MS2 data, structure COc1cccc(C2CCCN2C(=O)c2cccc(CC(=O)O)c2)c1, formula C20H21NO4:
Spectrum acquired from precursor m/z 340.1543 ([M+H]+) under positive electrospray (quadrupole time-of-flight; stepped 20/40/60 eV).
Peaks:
strong (>30%): 163.040 [C9H7O3+] 340.155 [C20H22NO4+]
medium (5-30%): 77.039 [C6H5+] 79.055 [C6H7+] 89.039 [C7H5+] 91.055 [C7H7+] 107.050 [C7H7O+] 135.044 [C8H7O2+] 146.073 [C10H10O+] 161.097 [C11H13O+]
weak (<5%): 117.034 [C8H5O+] 121.065 [C8H9O+] 128.062 [C10H8+] 129.070 [C10H9+] 131.050 [C9H7O+]
Ion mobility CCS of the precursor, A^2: 179.2
